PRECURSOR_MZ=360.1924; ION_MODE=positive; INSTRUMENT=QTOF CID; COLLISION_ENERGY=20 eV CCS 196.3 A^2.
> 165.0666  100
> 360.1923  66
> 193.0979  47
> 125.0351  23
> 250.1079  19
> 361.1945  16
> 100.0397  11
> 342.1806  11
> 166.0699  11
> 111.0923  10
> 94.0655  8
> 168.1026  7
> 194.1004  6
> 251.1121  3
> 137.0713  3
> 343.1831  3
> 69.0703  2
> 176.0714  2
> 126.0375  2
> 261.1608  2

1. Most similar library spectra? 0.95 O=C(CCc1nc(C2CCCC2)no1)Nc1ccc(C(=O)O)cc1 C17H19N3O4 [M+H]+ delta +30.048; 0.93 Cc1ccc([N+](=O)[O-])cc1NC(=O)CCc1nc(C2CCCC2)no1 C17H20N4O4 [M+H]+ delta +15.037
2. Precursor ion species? [M+H]+
3. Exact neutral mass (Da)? 359.1845
4. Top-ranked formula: C19H25N3O4
5. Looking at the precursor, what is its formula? C19H26N3O4+
6. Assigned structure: COc1cc(NC(=O)CCc2nc(C3CCCC3)no2)cc(OC)c1C
